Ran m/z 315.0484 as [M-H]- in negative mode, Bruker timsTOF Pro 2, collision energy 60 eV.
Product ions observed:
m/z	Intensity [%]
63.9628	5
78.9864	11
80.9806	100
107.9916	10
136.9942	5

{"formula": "C12H16N2O4S2", "smiles": "CS(=O)(=O)c1cc(C(=O)NCC(=O)N2CCCC2)cs1"}
